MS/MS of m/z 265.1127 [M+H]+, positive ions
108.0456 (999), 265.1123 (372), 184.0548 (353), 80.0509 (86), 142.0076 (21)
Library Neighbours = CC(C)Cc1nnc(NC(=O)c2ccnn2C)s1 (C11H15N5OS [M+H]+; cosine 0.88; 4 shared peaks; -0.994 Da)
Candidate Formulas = C10H21N2O2PS (-2.7 ppm), C17H13FN2 (-3.2 ppm), C12H16N4OS (+3.6 ppm), C11H18ClFN2O2 (+5.1 ppm), C9H14F2N4O3 (+7.7 ppm); 20 CHNOPSFCl formulas within 10 ppm
Formula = C12H16N4OS
Fragments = 184.0548 C7H10N3OS+; 108.0456 C6H6NO+; 80.0509 C5H6N+
Smiles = CC(C)Cc1nnc(NC(=O)c2cccn2C)s1
Instrument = Bruker timsTOF Pro 2
Collision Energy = 20/40/60 eV combined
Ccs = 162.2
